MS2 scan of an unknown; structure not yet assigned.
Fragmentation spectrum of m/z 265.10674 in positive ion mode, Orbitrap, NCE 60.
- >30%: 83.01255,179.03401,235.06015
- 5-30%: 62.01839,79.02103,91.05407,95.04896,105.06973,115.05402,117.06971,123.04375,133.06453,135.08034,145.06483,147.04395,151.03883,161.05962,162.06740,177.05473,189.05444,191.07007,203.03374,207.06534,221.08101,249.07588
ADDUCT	[M+H]+
NEUTRAL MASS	264.0998
FRAGMENTS	249.07588 C13H13O5+; 235.06015 C12H11O5+; 221.08101 C12H13O4+; 207.06534 C11H11O4+; 191.07007 C11H11O3+
FORMULA	C14H16O5
RDBE	7
GROUPS	methoxy; benzene ring
SMILES	COc1cc(C)c2c(OC)c(C)c(=O)oc2c1OC
NAME	4,7,8-trimethoxy-3,5-dimethylchromen-2-one
REPORTED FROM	Leucas inflata, Juniperus sabina
